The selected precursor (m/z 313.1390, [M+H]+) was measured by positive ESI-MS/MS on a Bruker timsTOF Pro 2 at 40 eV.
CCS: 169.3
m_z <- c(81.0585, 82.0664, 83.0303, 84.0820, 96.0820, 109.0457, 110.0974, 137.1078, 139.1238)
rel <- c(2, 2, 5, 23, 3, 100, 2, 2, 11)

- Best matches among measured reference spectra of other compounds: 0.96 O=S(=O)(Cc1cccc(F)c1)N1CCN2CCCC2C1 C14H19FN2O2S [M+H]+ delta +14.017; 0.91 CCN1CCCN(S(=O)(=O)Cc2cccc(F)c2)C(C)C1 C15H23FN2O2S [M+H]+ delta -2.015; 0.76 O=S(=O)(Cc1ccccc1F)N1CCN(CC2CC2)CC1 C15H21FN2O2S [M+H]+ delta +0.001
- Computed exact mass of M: 312.1308
- Formula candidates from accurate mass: C16H25O2PS (+1.4 ppm), C13H26FO3PS (-2.3 ppm), C15H21FN2O2S (+3.0 ppm), C15H24N2OS2 (-4.1 ppm), C12H25O7P (-6.6 ppm); 40 CHNOPSFCl formulas within 10 ppm
- Assigned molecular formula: C15H21FN2O2S
- Substructure-indicative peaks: 109.0457 = fluorobenzyl
- Number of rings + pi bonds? 6
- Which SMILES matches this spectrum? CC1CN2CCCC2CN1S(=O)(=O)Cc1cccc(F)c1
